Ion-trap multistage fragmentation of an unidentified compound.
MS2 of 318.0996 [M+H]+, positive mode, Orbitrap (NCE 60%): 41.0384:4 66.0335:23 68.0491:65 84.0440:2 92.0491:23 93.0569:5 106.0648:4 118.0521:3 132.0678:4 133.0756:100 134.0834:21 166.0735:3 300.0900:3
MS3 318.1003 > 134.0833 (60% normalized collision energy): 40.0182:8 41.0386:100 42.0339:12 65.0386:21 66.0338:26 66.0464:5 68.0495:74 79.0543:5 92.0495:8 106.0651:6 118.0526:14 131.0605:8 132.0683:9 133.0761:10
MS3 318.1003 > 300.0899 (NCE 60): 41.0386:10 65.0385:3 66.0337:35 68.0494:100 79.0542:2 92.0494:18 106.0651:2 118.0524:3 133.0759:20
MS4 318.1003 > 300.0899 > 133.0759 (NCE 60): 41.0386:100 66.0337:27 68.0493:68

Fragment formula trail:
C16H17ClN3O2+ -(C8H7ClNO2)-> C8H10N2+
C16H17ClN3O2+ -(H2O)-> C16H15ClN3O+ -(C8H6ClNO)-> C8H9N2+
1. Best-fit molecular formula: C16H16ClN3O2
2. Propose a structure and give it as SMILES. COc1ccc(NC(=O)c2cc(C)nc(C3CC3)n2)cc1Cl
